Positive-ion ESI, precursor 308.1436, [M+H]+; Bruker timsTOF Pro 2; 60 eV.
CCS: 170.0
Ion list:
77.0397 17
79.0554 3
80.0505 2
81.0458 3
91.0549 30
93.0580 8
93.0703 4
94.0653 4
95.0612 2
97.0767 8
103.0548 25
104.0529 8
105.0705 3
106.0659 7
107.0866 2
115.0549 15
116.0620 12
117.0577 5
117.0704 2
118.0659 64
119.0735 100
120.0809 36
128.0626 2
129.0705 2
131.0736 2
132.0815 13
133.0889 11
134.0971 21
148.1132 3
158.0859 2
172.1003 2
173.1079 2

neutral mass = 307.1354
precursor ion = C15H22N3O2S+
fragments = 120.0809 C8H10N+, 119.0735 C8H9N+, 118.0659 C8H8N+, 103.0548 C8H7+, 91.0549 C7H7+
diagnostic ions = 91.0549 = benzyl/tropylium; 77.0397 = phenyl
formula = C15H21N3O2S
rdbe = 7
groups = aniline nitrogen; sulfonamide; benzene ring; pyrazole
smiles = CCc1ccc(CC)c(NS(=O)(=O)c2c(C)cnn2C)c1
name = N-(2,5-diethylphenyl)-1,4-dimethyl-1H-pyrazole-5-sulfonamide
